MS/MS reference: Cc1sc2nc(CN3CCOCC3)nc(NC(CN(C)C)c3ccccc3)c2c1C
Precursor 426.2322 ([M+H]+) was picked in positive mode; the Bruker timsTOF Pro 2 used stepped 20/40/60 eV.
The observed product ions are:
148.113, 100% "C10H14N+"
426.233, 81% "C23H32N5OS+"
381.175, 36% "C21H25N4OS+"
133.089, 35% "C9H11N+"
282.106, 21% "C16H16N3S+"
100.076, 19% "C5H10NO+"
294.106, 10% "C17H16N3S+"
105.070, 9% "C8H9+"
132.081, 6% "C9H10N+"
295.111, 5%
91.054, 5% "C7H7+"
383.174, 4%
296.115, 3%
CCS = 203.9
